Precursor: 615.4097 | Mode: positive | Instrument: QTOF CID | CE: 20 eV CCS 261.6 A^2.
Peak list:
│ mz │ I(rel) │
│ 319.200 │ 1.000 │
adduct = [2M+Na]+
formula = C16H28N2O3
